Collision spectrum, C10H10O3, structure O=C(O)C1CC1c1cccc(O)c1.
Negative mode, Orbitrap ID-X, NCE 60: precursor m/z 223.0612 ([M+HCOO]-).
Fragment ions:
HIGH | 133.0652
MID | 44.9977 65.0392 92.0262 106.0418 130.0417 131.0496
LOW | 41.0029 91.0551 95.0135 105.0706 107.0498 108.0212 117.0342 121.0286 132.0571
